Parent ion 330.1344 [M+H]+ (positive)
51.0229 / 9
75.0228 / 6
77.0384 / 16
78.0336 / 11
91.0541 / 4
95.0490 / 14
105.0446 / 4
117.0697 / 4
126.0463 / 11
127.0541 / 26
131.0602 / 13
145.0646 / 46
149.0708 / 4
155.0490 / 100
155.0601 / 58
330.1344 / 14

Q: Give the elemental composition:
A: C19H15N5O
Q: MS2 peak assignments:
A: 155.0490 C11H7O+; 127.0541 C10H7+; 77.0384 C6H5+
Q: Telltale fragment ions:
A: 77.0384 = phenyl
Q: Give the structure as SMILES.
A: O=C(NCc1cn(-c2cccnc2)nn1)c1cccc2ccccc12
Q: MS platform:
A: Orbitrap ID-X, MSn scans merged into one pseudo-MS2
Q: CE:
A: NCE 15/20/40/60 merged
